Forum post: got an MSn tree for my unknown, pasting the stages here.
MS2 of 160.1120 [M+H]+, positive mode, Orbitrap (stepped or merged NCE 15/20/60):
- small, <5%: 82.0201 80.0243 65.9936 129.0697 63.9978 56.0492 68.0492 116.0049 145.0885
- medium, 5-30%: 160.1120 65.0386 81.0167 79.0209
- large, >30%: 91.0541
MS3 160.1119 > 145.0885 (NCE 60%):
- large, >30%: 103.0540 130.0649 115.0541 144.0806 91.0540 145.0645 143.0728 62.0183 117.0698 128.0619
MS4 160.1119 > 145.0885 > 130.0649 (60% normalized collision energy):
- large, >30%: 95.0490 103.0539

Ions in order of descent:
C11H14N+ -(CH3)-> C10H11N+ -(CH3)-> C9H8N+
{"formula": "C11H13N", "name": "pargyline", "smiles": "c1(CN(C)CC#C)ccccc1"}
